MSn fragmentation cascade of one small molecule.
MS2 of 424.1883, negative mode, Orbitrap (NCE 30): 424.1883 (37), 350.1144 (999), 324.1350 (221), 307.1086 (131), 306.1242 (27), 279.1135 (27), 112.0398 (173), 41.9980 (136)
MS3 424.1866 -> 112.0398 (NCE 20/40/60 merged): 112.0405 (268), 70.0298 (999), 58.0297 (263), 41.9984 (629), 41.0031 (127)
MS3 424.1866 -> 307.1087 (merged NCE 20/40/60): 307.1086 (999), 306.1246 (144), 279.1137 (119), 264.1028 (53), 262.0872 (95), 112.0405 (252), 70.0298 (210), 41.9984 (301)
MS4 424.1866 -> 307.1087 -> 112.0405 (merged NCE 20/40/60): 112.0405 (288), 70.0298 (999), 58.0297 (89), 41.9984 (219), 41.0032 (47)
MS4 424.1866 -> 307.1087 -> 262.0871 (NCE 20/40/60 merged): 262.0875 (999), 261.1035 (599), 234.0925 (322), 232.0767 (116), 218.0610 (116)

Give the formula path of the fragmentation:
C23H26N3O5- -(C18H20N2O3)-> C5H6NO2-
C23H26N3O5- -(C5H11NO2)-> C18H15N2O3- -(C13H9NO)-> C5H6NO2-
C23H26N3O5- -(C5H11NO2)-> C18H15N2O3- -(CH3NO)-> C17H12NO2-
adduct: [M-H]-
formula: C23H27N3O5
smiles: CC(C)(C)OC(=O)NCCCC#Cc1cccc2c1CN(C1CCC(=O)NC1=O)C2=O
